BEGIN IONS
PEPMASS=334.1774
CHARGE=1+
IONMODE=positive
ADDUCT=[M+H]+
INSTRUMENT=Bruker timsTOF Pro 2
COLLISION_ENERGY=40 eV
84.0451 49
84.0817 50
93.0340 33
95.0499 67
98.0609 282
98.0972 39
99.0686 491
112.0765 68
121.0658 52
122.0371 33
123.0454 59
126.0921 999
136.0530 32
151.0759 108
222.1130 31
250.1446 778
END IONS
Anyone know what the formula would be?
C17H23N3O4
Connectivity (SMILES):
COc1ccccc1OCCN1CCOC(C)C1c1nc(C)no1
Identify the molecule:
(2R,3S)-4-[2-(2-methoxyphenoxy)ethyl]-2-methyl-3-(3-methyl-1,2,4-oxadiazol-5-yl)morpholine
